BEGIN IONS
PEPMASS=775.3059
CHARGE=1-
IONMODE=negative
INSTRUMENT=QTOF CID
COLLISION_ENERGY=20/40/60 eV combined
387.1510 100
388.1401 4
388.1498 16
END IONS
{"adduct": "[2M-H]-", "formula": "C19H24N4O3S", "rdbe": "10"}
